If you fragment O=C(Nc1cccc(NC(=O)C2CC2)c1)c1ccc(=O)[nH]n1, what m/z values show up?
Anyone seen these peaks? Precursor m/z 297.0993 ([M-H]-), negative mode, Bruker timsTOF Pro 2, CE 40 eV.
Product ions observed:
95.0258 (100, C4H3N2O-), 107.0600 (6, C6H7N2-), 108.0451 (2), 133.0405 (26, C7H5N2O-), 134.0712 (2), 175.0855 (4), 201.0660 (39, C11H9N2O2-), 202.0757 (4, C11H10N2O2-), 297.1008 (4, C15H13N4O3-)
CCS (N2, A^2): 179.5
